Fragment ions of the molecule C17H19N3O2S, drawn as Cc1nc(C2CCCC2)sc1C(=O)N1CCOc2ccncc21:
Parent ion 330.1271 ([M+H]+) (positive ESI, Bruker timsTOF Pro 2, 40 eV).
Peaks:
#peak_mz;I(rel);Annotation
70.996;3;
98.007;4;C4H4NS+
109.053;3;C6H7NO+
135.056;8;C7H7N2O+
136.063;5;C7H8N2O+
137.072;17;C7H9N2O+
166.069;68;C9H12NS+
194.064;100;C10H12NOS+
330.128;20;C17H20N3O2S+
